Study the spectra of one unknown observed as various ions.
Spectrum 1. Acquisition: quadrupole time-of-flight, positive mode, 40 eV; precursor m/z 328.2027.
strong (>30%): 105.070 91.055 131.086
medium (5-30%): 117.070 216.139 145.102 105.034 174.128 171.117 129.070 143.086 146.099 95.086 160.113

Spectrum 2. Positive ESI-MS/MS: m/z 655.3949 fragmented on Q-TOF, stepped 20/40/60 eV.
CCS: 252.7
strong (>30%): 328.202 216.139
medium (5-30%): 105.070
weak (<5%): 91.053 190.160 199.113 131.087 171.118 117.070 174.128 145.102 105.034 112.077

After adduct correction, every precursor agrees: 327.1954 from 328.2027 as [M+H]+; 327.1938 from 655.3949 as [2M+H]+.
Molecular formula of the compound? C19H25N3O2. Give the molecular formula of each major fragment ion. from the [2M+H]+ precursor, 328.202 C19H26N3O2+, 216.139 C14H18NO+, 105.070 C8H9+. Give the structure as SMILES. C1CN(C(=O)Nc2c(C)noc2C)CCCC1(C)c1ccccc1.
